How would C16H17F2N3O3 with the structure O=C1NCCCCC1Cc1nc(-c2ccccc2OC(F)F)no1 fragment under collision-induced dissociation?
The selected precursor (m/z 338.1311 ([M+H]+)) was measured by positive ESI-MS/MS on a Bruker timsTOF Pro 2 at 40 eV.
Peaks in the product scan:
strong (>30%): 126.0921 [C7H12NO+] 147.0561 154.0868 173.0352
medium (5-30%): 81.0711 [C6H9+] 83.0864 [C6H11+] 84.0816 [C5H10N+] 96.0819 [C6H10N+] 98.0972 [C6H12N+] 120.0451 124.0766 132.0447 [C8H6NO+] 152.0708 159.0567 210.0674 243.1132 [C14H15N2O2+] 270.1243
weak (<5%): 79.0555 82.0664 [C5H8N+] 109.0656
